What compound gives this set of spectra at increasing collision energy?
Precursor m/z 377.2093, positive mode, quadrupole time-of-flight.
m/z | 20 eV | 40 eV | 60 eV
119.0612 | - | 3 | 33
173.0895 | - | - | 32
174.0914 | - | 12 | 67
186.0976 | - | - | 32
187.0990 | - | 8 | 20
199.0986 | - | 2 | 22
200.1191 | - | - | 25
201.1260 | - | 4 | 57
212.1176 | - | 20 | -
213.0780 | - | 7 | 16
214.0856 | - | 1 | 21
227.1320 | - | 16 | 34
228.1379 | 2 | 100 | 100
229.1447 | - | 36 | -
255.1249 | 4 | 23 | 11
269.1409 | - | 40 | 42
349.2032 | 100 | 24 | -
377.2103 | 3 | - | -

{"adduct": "[M+H]+", "fragments": "349.2032 C21H25N4O+, 269.1409 C15H17N4O+, 255.1249 C14H15N4O+, 227.1320 C13H15N4+, 214.0856 C11H10N4O+, 213.0780 C11H9N4O+, 212.1176 C13H14N3+, 200.1191 C12H14N3+", "formula": "C21H24N6O", "smiles": "C#CCCC1(CCC(=O)Nc2cccc(-c3nnc4n3CCCCC4)c2)N=N1"}
